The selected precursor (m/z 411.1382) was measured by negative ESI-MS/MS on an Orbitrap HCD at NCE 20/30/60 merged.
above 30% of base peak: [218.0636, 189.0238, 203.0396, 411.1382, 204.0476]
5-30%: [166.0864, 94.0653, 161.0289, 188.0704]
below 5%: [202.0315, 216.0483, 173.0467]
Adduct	[M-H]-
Formula	C22H24N2O4S
Smiles	CCOC(=O)c1c(C)[nH]c(C(=O)CSc2cc(C)c3ccc(OC)cc3n2)c1C
